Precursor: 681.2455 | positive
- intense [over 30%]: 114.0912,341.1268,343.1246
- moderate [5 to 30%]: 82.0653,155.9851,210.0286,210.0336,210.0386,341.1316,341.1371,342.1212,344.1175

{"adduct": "[2M+H]+", "formula": "C16H21ClN2O4", "fragments": "341.1268 C16H22ClN2O4+; 155.9851 C6H3ClNO2+; 114.0912 C6H12NO+; 82.0653 C5H8N+", "smiles": "COC1CC(CO)N(C(=O)c2cnc(OCC3CC3)c(Cl)c2)C1", "instrument": "Bruker timsTOF Pro 2", "collision_energy": "40 eV", "ccs": "259.4"}
